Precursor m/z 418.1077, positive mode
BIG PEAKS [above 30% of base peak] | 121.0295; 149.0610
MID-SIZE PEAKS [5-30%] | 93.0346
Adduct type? [M+H]+. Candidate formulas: C19H19N3O6S (+2.3 ppm), C10H23Cl2F2N5O6 (+2.6 ppm), C14H25FNO8PS (-4.4 ppm), C11H24Cl2F3N5O2S (+5.8 ppm); 211 CHNOPSFCl formulas within 10 ppm. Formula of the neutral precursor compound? C19H19N3O6S. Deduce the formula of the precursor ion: C19H20N3O6S+. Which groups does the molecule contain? ester; methoxy; benzene ring; pyrazole. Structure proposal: CCOc1ccccc1C(=O)Oc1cc(N)n(S(=O)(=O)c2ccc(OC)cc2)n1. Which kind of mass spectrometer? Bruker timsTOF Pro 2. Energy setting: 20/40/60 eV combined. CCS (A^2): 285.6.
